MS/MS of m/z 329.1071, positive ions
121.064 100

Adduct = [M+H]+
Candidate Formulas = C8H18ClFN8OS (+0.4 ppm), C16H16N4O2S (+1.3 ppm), C13H23ClFO4P (-2.5 ppm); 31 CHNOPSFCl formulas within 5 ppm
Formula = C16H16N4O2S
Smiles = COc1ccc(Cn2cc(CNC(=O)c3cccs3)nn2)cc1
Instrument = Orbitrap ID-X
Collision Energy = NCE 20%
